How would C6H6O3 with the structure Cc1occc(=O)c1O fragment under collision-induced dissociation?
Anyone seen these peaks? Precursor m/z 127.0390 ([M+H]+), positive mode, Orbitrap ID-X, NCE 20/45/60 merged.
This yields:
M/Z	Abundance
43.0178	17
53.0385	13
67.0165	7
109.0281	5
127.0385	100
